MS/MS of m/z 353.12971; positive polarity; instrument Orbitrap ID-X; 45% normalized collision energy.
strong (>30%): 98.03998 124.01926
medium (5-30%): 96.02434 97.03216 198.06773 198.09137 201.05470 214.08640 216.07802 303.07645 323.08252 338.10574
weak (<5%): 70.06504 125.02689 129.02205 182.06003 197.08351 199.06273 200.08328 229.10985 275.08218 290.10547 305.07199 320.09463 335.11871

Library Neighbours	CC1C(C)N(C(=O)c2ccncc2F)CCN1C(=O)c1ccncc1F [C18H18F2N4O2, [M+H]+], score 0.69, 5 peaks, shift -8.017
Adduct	[M+H]+
Formula	C20H17FN2O3
Precursor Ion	C20H18FN2O3+
Rdbe	13
Smiles	COc1ccc(OC)c(-c2ccc(NC(=O)c3ccncc3F)cc2)c1
Name	Synta66
